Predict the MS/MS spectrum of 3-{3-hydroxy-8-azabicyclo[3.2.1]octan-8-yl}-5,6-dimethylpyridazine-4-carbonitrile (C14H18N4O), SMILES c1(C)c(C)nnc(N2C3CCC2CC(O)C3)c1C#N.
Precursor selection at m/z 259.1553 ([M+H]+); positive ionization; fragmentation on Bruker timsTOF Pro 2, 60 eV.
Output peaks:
77.0386:100 78.0336:11 80.0496:14 91.0292:20 91.0547:68 93.0443:19 94.0650:12 105.0448:48 117.0454:16 119.0607:15 132.0562:39 134.0720:24 146.0727:16 148.0874:13 149.0826:92 161.0820:18 173.0830:71
Collision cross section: 160.2
